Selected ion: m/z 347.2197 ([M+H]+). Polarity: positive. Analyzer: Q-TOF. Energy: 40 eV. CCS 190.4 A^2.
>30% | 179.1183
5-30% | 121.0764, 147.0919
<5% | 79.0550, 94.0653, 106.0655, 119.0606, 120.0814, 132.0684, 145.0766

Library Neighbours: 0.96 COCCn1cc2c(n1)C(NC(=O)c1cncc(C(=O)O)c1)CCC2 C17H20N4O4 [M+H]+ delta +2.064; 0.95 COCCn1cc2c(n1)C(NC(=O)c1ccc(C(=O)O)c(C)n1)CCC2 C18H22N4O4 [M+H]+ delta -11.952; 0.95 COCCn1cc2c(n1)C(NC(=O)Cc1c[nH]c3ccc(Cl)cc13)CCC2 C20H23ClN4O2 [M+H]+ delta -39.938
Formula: C17H26N6O2
Fragments: 179.1183 C10H15N2O+, 147.0919 C9H11N2+, 121.0764 C7H9N2+
Groups: amide; methoxy; pyrazole
Smiles: COCCn1cc2c(n1)C(NC(=O)c1cn(C(C)(C)C)nn1)CCC2
